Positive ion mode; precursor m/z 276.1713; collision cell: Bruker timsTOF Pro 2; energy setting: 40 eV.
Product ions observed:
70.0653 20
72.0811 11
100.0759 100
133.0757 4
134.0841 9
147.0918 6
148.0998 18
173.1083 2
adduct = [M+H]+
formula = C15H21N3O2
precursor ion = C15H22N3O2+
smiles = O=C(C1CN(C)CCO1)N1CCN(C)c2ccccc21
